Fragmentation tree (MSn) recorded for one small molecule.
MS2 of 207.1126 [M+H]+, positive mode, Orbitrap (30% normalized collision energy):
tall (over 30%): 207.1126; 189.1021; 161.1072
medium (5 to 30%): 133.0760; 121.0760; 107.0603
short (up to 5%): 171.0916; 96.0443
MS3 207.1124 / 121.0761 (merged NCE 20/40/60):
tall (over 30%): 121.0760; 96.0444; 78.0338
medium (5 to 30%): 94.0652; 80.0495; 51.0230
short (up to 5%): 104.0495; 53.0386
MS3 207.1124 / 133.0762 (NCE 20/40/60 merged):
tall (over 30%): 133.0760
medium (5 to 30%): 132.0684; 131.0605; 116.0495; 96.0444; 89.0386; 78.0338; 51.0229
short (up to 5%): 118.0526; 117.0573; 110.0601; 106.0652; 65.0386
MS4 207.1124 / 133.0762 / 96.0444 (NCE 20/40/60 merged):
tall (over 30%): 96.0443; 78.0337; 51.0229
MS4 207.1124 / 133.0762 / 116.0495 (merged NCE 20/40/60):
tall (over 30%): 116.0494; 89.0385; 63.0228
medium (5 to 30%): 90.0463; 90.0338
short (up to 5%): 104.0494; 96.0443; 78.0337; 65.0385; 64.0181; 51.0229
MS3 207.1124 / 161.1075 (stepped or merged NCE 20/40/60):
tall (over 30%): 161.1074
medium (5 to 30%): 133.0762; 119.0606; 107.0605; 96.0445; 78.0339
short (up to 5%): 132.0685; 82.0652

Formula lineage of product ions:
C11H15N2O2+, minus C4H6O2 gives C7H9N2+
C11H15N2O2+, minus C3H6O2 gives C8H9N2+, minus H3N gives C8H6N+
C11H15N2O2+, minus CH2O2 gives C10H13N2+
1. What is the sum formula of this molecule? C11H14N2O2
2. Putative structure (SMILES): O=C(O)C1CCCN(c2ccccn2)C1
